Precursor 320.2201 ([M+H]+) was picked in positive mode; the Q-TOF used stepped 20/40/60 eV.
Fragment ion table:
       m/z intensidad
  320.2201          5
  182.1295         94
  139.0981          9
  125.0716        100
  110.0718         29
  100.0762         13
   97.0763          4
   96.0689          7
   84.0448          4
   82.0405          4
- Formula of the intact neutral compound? C15H25N7O
- What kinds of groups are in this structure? secondary amine; tertiary amine; morpholine; imidazole
- What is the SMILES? Cn1cncc1C1C(CNCc2cnn(CC)n2)OCCN1C
